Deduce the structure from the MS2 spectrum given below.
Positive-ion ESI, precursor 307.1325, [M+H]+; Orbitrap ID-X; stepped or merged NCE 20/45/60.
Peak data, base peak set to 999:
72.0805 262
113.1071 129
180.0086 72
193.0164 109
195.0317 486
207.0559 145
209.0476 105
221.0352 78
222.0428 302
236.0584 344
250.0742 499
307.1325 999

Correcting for [M+H]+, the parent compound comes out at 307.1325 - 1.0073 = 306.1252 Da.
formula_candidates=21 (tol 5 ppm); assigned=C15H19ClN4O; error=+1.6 ppm; rdbe=8
What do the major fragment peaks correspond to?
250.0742 C12H13ClN3O+, loss of C3H7N
236.0584 C11H11ClN3O+, loss of C4H9N
222.0428 C10H9ClN3O+, loss of C5H11N
221.0352 C10H8ClN3O+, loss of C5H12N
195.0317 C9H8ClN2O+, loss of C6H12N2
193.0164 C9H6ClN2O+, loss of C6H14N2
180.0086 C8H5ClN2O+, loss of C7H15N2
113.1071 C6H13N2+, loss of C9H7ClN2O
72.0805 C4H10N+, loss of C11H10ClN3O
Product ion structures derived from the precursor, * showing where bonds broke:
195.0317 *c1ncnc2cc(OC)c(Cl)cc12
193.0164 *c1ncnc2cc(OC)c(Cl)cc12
180.0086 *Oc1cc2ncnc(*)c2cc1Cl
113.1071 *N1CCCN(C)CC1
With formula C15H19ClN4O, the structure that explains the spectrum is COc1cc2ncnc(N3CCCN(C)CC3)c2cc1Cl.
